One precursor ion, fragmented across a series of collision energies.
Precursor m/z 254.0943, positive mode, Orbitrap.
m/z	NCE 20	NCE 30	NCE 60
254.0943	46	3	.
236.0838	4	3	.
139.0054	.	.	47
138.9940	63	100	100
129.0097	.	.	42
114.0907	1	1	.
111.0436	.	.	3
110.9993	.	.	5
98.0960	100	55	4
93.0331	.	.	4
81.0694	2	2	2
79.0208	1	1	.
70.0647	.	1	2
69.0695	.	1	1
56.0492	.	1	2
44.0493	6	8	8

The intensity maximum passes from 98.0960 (C6H12N+) at low energy to 138.9940 (C7H4ClO+) at high energy.
adduct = [M+H]+
formula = C13H16ClNO2
smiles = C1CCCN(C(=O)c2ccc(Cl)cc2)C1CO
